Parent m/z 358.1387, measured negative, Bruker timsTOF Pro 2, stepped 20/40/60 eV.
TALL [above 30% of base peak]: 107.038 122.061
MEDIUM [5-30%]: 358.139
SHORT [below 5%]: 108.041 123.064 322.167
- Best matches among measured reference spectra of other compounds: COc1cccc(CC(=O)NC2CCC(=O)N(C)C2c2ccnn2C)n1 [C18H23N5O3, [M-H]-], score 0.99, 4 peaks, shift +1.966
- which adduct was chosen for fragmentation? [M-H]-
- Formula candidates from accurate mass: C16H20F3N3O3 (+0.8 ppm), C11H18FN9O4 (-1.7 ppm), C12H22N7O4P (-3.1 ppm), C14H28ClFNO4P (+8.7 ppm); 71 CHNOPSFCl formulas within 10 ppm
- Which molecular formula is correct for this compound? C16H20F3N3O3
- Give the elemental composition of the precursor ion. C16H19F3N3O3-
- Deduced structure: COc1cccc(CC(=O)NC2CCC(C(F)(F)F)N(C(C)=O)C2)n1
- Name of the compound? N-[1-acetyl-6-(trifluoromethyl)piperidin-3-yl]-2-(6-methoxypyridin-2-yl)acetamide
